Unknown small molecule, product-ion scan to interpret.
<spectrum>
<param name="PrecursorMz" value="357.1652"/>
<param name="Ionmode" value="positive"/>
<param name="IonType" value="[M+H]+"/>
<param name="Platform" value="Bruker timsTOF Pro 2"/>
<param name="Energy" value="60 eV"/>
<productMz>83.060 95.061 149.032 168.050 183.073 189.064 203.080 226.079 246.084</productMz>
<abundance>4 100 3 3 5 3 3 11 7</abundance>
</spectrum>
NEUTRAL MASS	356.1572
PRECURSOR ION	C15H20F3N6O+
FRAGMENTS	226.079 C10H10F2N3O+, 189.064 C8H8F3N2+, 183.073 C9H9F2N2+, 95.061 C5H7N2+, 83.060 C4H7N2+
FORMULA	C15H19F3N6O
RDBE	8
GROUPS	urea, imidazole, pyrazole, trifluoromethyl
SMILES	Cn1cc(CNC(=O)NCC2CCc3nc(C(F)(F)F)cn3C2)cn1
